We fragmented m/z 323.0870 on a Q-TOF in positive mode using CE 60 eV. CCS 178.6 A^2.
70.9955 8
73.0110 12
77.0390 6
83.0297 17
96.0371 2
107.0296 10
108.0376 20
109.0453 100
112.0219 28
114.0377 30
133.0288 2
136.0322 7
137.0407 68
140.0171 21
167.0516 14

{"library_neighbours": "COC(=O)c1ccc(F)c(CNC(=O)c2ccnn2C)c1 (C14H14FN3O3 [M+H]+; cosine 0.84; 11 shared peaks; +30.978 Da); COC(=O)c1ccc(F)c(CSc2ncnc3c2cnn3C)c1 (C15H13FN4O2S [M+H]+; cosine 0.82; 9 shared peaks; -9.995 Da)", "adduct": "[M+H]+", "formula": "C15H15FN2O3S", "groups": "ester, amide, methoxy, benzene ring, thiazole, aryl fluoride", "smiles": "O=C(NCc1cc(C(=O)OC)ccc1F)c1sc(C)nc1C"}
